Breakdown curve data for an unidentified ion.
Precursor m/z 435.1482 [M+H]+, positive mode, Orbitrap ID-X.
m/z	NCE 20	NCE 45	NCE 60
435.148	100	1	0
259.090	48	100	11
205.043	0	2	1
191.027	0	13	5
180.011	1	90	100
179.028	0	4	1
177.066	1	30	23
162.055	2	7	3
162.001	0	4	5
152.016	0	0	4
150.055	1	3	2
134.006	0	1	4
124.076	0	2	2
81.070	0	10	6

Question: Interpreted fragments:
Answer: 259.090 C14H15N2OS+; 191.027 C9H7N2OS+; 177.066 C9H9N2O2+
Question: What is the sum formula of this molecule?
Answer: C23H22N4O3S
Question: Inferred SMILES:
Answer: c1(OC)ccc2c(=O)n(CC3CCN(C(=O)c4nc5ccccc5s4)CC3)cnc2c1
Question: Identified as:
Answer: 3-{[1-(1,3-benzothiazole-2-carbonyl)piperidin-4-yl]methyl}-7-methoxy-3,4-dihydroquinazolin-4-one
